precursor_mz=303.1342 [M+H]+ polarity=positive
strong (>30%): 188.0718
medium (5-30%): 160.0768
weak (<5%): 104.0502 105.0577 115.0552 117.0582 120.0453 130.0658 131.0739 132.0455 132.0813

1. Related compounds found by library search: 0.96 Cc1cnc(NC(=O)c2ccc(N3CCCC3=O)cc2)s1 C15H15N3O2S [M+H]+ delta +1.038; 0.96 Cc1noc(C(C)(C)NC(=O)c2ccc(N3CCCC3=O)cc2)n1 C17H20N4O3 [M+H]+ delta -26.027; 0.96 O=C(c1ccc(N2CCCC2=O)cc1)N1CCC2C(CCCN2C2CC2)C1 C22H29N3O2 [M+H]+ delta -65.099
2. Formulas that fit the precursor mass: C16H18N2O4 (+0.9 ppm), C14H20F2N2OS (+1.6 ppm), C14H23O5P (-4.6 ppm), C17H19FN2S (+5.4 ppm); 41 CHNOPSFCl formulas within 10 ppm
3. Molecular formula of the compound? C16H18N2O4
4. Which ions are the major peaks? 188.0718 C11H10NO2+; 160.0768 C10H10NO+; 120.0453 C7H6NO+
5. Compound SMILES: O=C(O)C1CCCN1C(=O)c1ccc(N2CCCC2=O)cc1
6. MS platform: Bruker timsTOF Pro 2
7. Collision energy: 20/40/60 eV combined
8. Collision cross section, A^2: 173.2
